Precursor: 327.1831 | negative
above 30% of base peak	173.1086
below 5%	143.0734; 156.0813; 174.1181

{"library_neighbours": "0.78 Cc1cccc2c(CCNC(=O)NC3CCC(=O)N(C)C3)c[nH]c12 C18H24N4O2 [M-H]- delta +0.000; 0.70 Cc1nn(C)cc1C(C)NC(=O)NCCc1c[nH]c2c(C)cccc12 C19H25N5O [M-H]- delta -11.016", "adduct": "[M-H]-", "neutral_mass": "328.1899", "formula": "C18H24N4O2", "smiles": "CC(=O)N1CCC(NC(=O)NCCc2c[nH]c3cc(C)ccc23)C1", "instrument": "Bruker timsTOF Pro 2", "collision_energy": "40 eV", "ccs": "175.0"}
